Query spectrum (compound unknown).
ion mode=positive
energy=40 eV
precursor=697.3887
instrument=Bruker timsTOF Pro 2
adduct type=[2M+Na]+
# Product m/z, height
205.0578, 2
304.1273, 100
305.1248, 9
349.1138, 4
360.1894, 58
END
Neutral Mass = 337.2002
Precursor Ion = C34H54N6NaO8+
Formula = C17H27N3O4
Rdbe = 6
Smiles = CC(=O)NC(C)(C)c1noc(C2(CC(=O)OC(C)(C)C)CCC2)n1
